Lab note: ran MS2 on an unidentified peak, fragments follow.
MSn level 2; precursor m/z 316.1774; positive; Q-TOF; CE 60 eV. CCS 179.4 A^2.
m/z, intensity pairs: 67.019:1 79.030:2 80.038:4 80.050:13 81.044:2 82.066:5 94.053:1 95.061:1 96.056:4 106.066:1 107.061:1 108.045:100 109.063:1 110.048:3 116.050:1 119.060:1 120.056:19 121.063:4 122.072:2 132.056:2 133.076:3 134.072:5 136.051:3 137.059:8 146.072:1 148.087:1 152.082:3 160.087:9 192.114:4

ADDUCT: [M+H]+
NEUTRAL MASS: 315.1695
PRECURSOR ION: C16H22N5O2+
FORMULA: C16H21N5O2
GROUPS: amide; methoxy; aniline nitrogen; pyrrolidine; pyrimidine
SMILES: COC1CC(CNC(=O)c2cc[nH]c2C)N(c2ccncn2)C1
